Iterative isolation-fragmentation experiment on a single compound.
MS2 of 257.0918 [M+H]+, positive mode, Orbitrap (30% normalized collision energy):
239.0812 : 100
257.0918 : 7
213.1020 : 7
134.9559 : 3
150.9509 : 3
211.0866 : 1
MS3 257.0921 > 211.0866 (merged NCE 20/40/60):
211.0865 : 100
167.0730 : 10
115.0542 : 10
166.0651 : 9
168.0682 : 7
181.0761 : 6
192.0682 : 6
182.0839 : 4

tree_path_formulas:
C14H13N2O3+ -(CH2O2)-> C13H11N2O+
{"formula": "C14H12N2O3", "smiles": "c1cc(C(=O)Nc2c(C)cccc2C(=O)O)ccn1"}
